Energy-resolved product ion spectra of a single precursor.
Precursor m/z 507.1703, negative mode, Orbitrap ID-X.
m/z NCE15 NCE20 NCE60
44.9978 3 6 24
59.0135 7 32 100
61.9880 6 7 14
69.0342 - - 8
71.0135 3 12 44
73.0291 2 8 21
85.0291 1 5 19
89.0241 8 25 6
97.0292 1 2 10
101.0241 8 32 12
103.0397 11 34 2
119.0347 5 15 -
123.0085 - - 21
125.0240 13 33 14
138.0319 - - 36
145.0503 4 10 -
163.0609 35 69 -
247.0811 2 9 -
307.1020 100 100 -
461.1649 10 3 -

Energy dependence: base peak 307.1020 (C12H19O9-) at low CE -> 59.0135 (C2H3O2-) at high CE.
adduct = [M+HCOO]-
formula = C20H30O12
class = Organooxygen compounds / Carbohydrates and carbohydrate conjugates
smiles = C(OC1OC(C)C(O)C(O)C1O)C1OC(Oc2ccc(OC)c(OC)c2)C(O)C(O)C1O
